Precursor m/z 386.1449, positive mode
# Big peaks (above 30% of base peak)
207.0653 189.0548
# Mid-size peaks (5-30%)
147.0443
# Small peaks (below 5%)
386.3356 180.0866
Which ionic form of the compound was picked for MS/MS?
[M+NH4]+
Which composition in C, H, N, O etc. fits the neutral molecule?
C17H20O9
Annotate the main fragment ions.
207.0653 C11H11O4+, 189.0548 C11H9O3+, 147.0443 C9H7O2+
Compound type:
Organic oxygen compounds > Organooxygen compounds > Carbohydrates and carbohydrate conjugates
Classification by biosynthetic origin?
Shikimates and Phenylpropanoids > Coumarins
SMILES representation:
c1(CCC(=O)O)cc2ccoc2cc1OC1OC(CO)C(O)C(O)C1O
Best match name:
Cnidioside A
What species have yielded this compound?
Ruta graveolens
Instrument:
Orbitrap ID-X
Energy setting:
NCE 15
